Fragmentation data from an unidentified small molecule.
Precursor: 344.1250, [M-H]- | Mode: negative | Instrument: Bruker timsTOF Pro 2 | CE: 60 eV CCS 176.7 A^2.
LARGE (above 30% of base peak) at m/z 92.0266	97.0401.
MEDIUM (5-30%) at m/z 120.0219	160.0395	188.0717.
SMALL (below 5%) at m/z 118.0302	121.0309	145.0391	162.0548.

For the [M-H]- case the neutral comes to 344.1250 + 1.0073 = 345.1323 Da.
65 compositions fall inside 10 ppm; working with C17H19N3O5 (-0.6 ppm; RDBE 10).
My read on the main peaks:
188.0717 C11H10NO2-, loss of C6H8N2O3
160.0395 C9H6NO2-, loss of C8H12N2O3
145.0391 C8H5N2O-, loss of C9H13NO4
118.0302 C7H4NO-, loss of C10H14N2O4
97.0401 C4H5N2O-, loss of C13H13NO4
Output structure O=C(c1ccc(OCc2noc(CC)n2)cc1)N1CCCC1C(=O)O, formula C17H19N3O5.
